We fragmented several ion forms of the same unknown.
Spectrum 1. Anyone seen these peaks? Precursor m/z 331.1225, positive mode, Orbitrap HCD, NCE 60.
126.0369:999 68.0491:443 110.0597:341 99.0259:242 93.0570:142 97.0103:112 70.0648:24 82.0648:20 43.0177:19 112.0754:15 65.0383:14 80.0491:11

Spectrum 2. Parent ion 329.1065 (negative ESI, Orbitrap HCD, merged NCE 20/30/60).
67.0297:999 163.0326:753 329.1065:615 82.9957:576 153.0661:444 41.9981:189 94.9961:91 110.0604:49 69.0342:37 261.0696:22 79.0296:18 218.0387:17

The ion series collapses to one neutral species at 330.1152 from 331.1225 as [M+H]+, 330.1138 from 329.1065 as [M-H]-.
Which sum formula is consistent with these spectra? C16H18N4O2S
Assign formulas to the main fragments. from the [M-H]- precursor, 163.0326 C8H7N2S-, 153.0661 C7H9N2O2-, 82.9957 C4H3S-, 67.0297 C3H3N2-, 41.9981 CNO-
Structure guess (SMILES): Cc1noc(C)c1CC(=O)NCC(c1cccs1)n1cccn1
